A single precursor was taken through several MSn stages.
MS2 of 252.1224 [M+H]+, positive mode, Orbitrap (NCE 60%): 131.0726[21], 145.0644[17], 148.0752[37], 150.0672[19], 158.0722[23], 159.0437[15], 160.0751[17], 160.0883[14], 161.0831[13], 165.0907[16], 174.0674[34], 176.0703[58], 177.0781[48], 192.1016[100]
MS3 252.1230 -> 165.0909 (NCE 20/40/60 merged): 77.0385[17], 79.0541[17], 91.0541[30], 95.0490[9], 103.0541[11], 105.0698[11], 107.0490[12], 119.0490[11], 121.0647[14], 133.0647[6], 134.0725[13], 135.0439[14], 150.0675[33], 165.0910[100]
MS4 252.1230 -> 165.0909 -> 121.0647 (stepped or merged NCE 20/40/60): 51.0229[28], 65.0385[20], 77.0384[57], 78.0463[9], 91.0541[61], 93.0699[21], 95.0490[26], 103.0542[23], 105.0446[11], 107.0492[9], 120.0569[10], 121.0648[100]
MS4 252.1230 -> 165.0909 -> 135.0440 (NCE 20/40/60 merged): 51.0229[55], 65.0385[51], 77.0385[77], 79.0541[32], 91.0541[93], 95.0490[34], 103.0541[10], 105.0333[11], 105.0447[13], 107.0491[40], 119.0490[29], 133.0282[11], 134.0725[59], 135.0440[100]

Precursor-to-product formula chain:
C13H18NO4+ -(C3H5NO2)-> C10H13O2+ -(C2H4O)-> C8H9O+
C13H18NO4+ -(C3H5NO2)-> C10H13O2+ -(C2H6)-> C8H7O2+
{"formula": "C13H17NO4", "smiles": "COc1cc2c(cc1OC)C(CC(=O)O)NCC2"}
